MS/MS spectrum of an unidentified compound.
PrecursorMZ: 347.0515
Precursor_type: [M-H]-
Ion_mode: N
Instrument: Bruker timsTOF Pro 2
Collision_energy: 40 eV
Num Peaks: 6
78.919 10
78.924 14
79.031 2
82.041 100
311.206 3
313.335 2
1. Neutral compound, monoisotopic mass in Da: 348.0586
2. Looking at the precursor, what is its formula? C15H16BrN4O-
3. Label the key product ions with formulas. 82.041 C3H4N3-; 78.919 Br-
4. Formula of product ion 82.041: C3H4N3-
5. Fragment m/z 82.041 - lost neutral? C12H12BrNO
6. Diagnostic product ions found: 78.919 = bromide
7. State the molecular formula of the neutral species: C15H17BrN4O
8. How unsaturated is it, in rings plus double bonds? 9
9. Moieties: amide; benzene ring; aryl bromide
10. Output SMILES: Brc1ccc(C2(NC(=O)c3cnnn3C)CCCC2)cc1
11. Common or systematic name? N-[1-(4-bromophenyl)cyclopentyl]-1-methyl-1H-1,2,3-triazole-5-carboxamide
